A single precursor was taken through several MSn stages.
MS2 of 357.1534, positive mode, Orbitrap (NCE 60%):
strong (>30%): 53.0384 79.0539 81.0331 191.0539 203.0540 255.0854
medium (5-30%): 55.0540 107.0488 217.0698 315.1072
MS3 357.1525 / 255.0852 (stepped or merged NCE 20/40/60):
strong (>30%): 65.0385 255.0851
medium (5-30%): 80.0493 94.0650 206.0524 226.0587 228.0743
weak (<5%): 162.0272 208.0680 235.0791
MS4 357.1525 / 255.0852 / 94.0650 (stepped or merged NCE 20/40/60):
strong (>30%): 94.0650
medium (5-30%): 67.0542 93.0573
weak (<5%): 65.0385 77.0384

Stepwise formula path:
C16H20F3N4O2+, minus C5H10O2 gives C11H10F3N4+, minus C5H2F3N3 gives C6H8N+
Question: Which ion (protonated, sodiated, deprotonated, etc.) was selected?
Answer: [M+H]+
Question: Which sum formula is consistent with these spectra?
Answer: C16H19F3N4O2
Question: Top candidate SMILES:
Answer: CC1CCN1c1nc(N2CC3C(CC(=O)O)C3C2)cc(C(F)(F)F)n1
Question: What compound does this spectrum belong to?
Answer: Ketohexokinase inhibitor 1
